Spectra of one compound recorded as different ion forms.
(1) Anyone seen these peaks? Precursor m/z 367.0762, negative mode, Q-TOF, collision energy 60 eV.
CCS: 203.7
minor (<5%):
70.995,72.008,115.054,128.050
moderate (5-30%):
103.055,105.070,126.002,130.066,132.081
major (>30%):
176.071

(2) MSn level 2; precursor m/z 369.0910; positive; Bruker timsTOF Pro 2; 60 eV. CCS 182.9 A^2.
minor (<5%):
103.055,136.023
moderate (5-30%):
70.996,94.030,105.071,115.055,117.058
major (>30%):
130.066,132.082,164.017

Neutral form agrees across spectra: 368.0835 from 367.0762 as [M-H]-, 368.0837 from 369.0910 as [M+H]+.
Q: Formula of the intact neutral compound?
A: C19H16N2O4S
Q: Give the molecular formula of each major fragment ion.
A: from the [M+H]+ precursor, 164.017 C8H6NOS+, 132.082 C9H10N+, 130.066 C9H8N+, 117.058 C8H7N+, 94.030 C5H4NO+
Q: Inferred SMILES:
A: O=C(O)C1Cc2ccccc2CN1C(=O)Cc1csc(-c2ccoc2)n1
